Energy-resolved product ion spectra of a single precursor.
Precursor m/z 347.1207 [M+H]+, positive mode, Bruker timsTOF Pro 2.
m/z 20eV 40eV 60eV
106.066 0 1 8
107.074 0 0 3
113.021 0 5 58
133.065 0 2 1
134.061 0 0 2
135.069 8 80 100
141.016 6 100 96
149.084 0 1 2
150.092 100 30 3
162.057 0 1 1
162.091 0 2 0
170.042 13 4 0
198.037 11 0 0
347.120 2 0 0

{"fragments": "198.037 C9H6F2NO2+; 170.042 C8H6F2NO+; 141.016 C7H3F2O+; 113.021 C6H3F2+", "formula": "C18H16F2N2O3", "smiles": "O=C(NCC(=O)N(C)c1ccc2c(c1)CCO2)c1cc(F)cc(F)c1", "name": "2-[(3,5-difluorophenyl)formamido]-N-(2,3-dihydro-1-benzofuran-5-yl)-N-methylacetamide"}
